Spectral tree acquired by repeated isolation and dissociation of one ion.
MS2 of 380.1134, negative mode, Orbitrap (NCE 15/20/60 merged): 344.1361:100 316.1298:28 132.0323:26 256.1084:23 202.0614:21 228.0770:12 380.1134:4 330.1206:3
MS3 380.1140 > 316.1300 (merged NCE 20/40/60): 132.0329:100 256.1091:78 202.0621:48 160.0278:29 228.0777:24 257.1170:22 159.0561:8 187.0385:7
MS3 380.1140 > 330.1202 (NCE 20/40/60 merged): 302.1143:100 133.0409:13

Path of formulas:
C16H19ClN5O4- -(CH3Cl)-> C15H16N5O4-
{"adduct": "[M+Cl]-", "formula": "C16H19N5O4", "smiles": "COc1ccc(C(=O)NC2CCC(C(=O)O)CC2)cc1-n1cnnn1"}
